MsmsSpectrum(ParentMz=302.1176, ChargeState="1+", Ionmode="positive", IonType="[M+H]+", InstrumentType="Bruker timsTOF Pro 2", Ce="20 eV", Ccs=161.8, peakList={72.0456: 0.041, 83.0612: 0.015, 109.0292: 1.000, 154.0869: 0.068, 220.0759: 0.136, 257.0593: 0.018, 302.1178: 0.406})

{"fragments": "220.0759 C7H14N3O3S+; 154.0869 C8H12NO2+; 109.0292 C6H5O2+; 72.0456 C3H6NO+", "formula": "C12H19N3O4S", "smiles": "S(=O)(=O)(N(C)C)N1CCN(C(=O)c2occc2C)CC1"}
